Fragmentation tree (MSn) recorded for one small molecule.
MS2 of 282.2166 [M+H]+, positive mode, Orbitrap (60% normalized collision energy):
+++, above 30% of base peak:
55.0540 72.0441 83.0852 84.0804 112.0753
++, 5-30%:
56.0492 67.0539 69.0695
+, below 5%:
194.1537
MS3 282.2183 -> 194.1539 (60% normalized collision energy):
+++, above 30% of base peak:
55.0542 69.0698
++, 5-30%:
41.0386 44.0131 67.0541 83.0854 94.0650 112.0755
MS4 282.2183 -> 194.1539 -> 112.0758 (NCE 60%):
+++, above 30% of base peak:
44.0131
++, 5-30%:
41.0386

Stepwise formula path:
C15H28N3O2+ -(C3H8N2O)-> C12H20NO+ -(C6H10)-> C6H10NO+
Proposed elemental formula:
C15H27N3O2
Report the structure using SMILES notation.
CN(C)C(=O)N1CCC(C(=O)NC2CCCCC2)CC1
